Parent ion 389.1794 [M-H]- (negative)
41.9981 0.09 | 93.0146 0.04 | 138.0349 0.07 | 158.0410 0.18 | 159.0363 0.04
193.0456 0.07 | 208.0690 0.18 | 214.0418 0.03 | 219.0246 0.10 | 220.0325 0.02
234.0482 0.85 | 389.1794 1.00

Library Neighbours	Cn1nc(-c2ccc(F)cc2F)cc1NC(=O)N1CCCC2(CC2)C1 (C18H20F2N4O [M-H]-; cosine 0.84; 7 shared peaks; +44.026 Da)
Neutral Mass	390.1867
Formula	C20H24F2N4O2
Precursor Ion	C20H23F2N4O2-
Smiles	Cn1nc(-c2ccc(F)cc2F)cc1NC(=O)N1CCCC2(CCOCC2)C1
Instrument	Orbitrap ID-X, MSn scans merged into one pseudo-MS2
Collision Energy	merged NCE 20/40/60
